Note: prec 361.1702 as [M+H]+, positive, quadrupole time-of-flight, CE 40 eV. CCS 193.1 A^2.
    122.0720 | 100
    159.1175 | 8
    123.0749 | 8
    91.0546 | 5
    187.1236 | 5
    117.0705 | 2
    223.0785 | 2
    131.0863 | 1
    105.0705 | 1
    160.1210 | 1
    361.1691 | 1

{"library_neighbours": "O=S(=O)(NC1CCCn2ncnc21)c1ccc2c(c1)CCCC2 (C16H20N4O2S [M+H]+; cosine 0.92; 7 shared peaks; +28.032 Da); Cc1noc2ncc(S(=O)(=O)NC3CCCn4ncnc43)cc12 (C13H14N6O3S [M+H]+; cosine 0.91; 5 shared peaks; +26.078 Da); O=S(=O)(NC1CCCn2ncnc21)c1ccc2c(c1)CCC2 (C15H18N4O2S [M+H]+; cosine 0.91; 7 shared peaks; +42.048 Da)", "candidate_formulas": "C13H27F3N4S2 (0.0 ppm), C18H24N4O2S (+2.6 ppm), C12H27Cl2FN6O (+6.1 ppm), C15H20N8O3 (-8.1 ppm); 72 CHNOPSFCl formulas within 10 ppm", "formula": "C18H24N4O2S", "precursor_ion": "C18H25N4O2S+", "smiles": "O=S(=O)(NC1CCCn2ncnc21)c1ccc(C2CCCCC2)cc1"}
